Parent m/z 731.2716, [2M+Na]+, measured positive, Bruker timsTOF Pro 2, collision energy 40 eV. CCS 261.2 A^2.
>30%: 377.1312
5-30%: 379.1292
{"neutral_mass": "354.1413", "formula": "C17H23FN2O3S"}
